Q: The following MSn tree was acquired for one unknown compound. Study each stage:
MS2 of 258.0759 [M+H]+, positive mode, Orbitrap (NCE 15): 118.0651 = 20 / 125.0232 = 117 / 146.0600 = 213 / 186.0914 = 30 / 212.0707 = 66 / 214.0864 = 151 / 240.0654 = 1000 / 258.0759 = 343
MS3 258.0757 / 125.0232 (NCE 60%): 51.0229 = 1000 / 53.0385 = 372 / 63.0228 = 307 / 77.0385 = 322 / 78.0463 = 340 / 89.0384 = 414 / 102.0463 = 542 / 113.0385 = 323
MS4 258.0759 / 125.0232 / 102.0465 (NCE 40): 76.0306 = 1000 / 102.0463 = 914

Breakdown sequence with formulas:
C14H12NO4+, minus C8H7NO gives C6H5O3+
1. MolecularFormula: C14H11NO4
2. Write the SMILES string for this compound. O=C(O)c1occc1CN1C(=O)Cc2ccccc21
